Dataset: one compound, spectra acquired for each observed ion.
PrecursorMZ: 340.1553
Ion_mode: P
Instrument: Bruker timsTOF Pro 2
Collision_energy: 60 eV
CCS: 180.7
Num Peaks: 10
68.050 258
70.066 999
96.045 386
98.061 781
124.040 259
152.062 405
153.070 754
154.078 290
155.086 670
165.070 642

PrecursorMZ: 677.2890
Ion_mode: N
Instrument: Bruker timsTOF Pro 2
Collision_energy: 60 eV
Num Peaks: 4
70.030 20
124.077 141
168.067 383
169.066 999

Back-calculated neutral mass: 339.1480 from 340.1553 as [M+H]+; 339.1481 from 677.2890 as [2M-H]-.
Composition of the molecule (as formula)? C20H21NO4. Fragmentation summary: from the [2M-H]- precursor, 169.066 C12H9O-; 168.067 C8H10NO3-; 124.077 C7H10NO-. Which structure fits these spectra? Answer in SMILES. O=C(O)C1CCN(C(=O)CCOc2ccccc2-c2ccccc2)C1.
